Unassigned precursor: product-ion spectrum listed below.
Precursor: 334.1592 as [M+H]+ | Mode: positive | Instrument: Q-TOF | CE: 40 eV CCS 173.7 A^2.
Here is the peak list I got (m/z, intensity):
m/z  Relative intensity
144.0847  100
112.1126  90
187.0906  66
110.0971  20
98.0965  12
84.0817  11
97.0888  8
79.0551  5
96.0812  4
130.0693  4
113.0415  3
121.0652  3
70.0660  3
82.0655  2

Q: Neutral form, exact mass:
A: 333.1511
Q: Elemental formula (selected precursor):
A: C17H24N3O2S+
Q: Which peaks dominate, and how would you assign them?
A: 144.0847 C7H14NS+, 112.1126 C7H14N+, 110.0971 C7H12N+, 98.0965 C6H12N+, 84.0817 C5H10N+
Q: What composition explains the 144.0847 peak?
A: C7H14NS+
Q: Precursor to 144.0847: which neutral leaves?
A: C10H10N2O2
Q: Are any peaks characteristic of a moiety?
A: 121.0652 = methoxybenzyl, 84.0817 = tetrahydropyridinium (piperidine type)
Q: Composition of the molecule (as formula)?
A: C17H23N3O2S
Q: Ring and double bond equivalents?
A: 8
Q: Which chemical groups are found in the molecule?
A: methoxy, tertiary amine, thioether, benzene ring, piperidine
Q: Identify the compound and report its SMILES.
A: COc1ccc(Cc2nnc(SCC3CCCN(C)C3)o2)cc1
